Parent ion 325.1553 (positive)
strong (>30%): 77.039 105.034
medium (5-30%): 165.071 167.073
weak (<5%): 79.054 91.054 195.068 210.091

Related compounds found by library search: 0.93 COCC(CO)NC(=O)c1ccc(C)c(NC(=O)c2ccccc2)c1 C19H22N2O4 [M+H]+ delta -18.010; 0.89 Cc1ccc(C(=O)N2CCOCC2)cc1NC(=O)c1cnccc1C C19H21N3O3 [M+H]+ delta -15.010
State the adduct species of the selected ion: [M+H]+
Formulas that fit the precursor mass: C19H20N2O3 (+1.9 ppm), C11H21F5N2O3 (+2.4 ppm), C9H18F2N8O3 (+3.2 ppm), C14H26FO5P (-6.7 ppm); 42 CHNOPSFCl formulas within 10 ppm
Neutral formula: C19H20N2O3
Anything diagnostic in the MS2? 105.034 = benzoyl, 77.039 = phenyl
What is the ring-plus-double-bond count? 11
Contained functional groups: amide; methoxy; benzene ring
Structure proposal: COC1CN(C(=O)c2ccc(C)c(NC(=O)c3ccccc3)c2)C1
Instrument: Bruker timsTOF Pro 2
Which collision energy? 60 eV
CCS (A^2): 182.5
